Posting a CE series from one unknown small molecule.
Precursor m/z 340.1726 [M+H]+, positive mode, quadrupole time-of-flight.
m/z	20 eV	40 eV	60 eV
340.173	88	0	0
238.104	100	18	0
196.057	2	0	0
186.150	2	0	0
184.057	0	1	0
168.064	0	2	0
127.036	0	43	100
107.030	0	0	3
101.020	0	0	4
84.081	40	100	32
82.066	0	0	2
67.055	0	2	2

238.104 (C13H14F2NO+) is most intense at low collision energy but is overtaken by 127.036 (C7H5F2+) at high collision energy.
Q: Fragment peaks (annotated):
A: 238.104 C13H14F2NO+, 127.036 C7H5F2+, 84.081 C5H10N+
Q: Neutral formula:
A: C18H23F2NO3
Q: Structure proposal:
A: O=C(Cc1ccc(F)c(F)c1)N1CCC(OCC2CCOC2)CC1
